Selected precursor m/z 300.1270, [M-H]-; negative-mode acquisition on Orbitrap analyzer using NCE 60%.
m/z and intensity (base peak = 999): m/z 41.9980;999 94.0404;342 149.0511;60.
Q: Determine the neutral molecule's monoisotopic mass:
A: 301.1339
Q: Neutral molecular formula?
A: C15H16FN5O
Q: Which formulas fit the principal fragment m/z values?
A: 94.0404 C4H4N3-; 41.9980 CNO-
Q: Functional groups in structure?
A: urea; benzene ring; aryl fluoride
Q: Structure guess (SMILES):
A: O=C(NCc1ccc(F)cc1)NC1CN(c2cnccn2)C1
Q: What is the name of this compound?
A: 1-[(4-fluorophenyl)methyl]-3-[1-(pyrazin-2-yl)azetidin-3-yl]urea
